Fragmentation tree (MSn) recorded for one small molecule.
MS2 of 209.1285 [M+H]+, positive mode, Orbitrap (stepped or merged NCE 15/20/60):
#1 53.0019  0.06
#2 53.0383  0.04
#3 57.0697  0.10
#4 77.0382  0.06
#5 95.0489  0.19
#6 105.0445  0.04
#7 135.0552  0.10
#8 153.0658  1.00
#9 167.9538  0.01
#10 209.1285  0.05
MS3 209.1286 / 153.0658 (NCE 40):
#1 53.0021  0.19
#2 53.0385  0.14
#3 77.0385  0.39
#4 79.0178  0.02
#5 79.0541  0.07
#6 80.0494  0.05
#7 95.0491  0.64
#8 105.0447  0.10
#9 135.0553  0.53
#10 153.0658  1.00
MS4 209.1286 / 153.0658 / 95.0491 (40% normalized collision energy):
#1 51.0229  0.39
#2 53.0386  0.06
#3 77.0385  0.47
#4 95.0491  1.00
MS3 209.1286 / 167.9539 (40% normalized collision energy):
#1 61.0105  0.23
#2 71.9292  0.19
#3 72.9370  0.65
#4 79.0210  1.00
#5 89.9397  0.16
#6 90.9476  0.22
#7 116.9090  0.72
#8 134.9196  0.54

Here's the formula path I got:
C11H17N2O2+, minus C4H8 gives C7H9N2O2+, minus CH2N2O gives C6H7O+
Q: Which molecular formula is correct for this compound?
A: C11H16N2O2
Q: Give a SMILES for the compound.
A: CC(C)(C)n1nc(C(=O)O)cc1C1CC1
